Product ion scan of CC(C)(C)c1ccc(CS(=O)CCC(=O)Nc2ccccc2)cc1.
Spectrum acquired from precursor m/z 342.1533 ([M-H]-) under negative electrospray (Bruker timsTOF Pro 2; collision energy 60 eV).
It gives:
Abundant (over 30%): [92.050 132.045 176.017]
Less abundant (5 to 30%): [74.992 84.975 116.051 146.062 148.022 178.032 178.041]
Low abundance (up to 5%): [135.027 201.129 215.052]
Ion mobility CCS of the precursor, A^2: 190.9
